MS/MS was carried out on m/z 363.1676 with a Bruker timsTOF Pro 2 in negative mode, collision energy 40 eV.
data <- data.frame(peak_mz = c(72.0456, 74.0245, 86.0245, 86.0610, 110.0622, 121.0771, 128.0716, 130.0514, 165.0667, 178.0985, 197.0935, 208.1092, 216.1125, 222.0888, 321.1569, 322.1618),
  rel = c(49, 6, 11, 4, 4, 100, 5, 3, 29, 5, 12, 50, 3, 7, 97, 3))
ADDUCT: [M-H]-
NEUTRAL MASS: 364.1747
PRECURSOR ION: C17H23N4O5-
FRAGMENTS: 321.1569 C15H21N4O4-; 208.1092 C10H14N3O2-; 121.0771 C7H9N2-
NEUTRAL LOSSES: C2H2O (ketene) to 321.1569
DIAGNOSTIC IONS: 74.0245 = glycinate
FORMULA: C17H24N4O5
RDBE: 8
GROUPS: carboxylic acid, amide, morpholine, pyrazole
SMILES: CC(=O)N(CC(=O)O)CC1CN(C(=O)c2cc(C3CC3)n(C)n2)CCO1
